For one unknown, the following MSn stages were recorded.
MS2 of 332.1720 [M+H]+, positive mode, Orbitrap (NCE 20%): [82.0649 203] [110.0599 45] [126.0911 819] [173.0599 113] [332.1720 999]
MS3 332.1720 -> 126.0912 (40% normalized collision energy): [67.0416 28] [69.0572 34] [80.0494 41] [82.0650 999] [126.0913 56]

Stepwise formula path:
C16H22N5O3+ -(C9H10N4O2)-> C7H12NO+
What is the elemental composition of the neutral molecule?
C16H21N5O3
Structure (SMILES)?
Cn1c(=O)c2cc(NC(=O)CCC3CCNC3)cnc2n(C)c1=O
